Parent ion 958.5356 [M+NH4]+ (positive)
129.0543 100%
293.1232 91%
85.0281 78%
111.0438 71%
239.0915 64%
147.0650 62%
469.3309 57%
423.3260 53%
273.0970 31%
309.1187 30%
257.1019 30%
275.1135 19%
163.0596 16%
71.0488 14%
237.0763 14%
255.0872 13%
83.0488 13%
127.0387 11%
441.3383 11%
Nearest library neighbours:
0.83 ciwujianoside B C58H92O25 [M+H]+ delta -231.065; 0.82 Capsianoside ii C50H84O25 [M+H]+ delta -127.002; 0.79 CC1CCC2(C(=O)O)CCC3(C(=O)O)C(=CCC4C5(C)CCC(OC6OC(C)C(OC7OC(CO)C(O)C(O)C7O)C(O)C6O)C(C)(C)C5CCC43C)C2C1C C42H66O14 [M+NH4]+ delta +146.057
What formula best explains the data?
C48H76O18
Molecular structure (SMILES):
CC1CCC2(C(=O)O)CCC3(C(=O)O)C(=CCC4C5(C)CCC(OC6OC(CO)C(O)C(OC7OC(C)C(OC8OC(C)C(O)C(O)C8O)C(O)C7O)C6O)C(C)(C)C5CCC43C)C2C1C
Instrument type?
Orbitrap ID-X
CE:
NCE 20
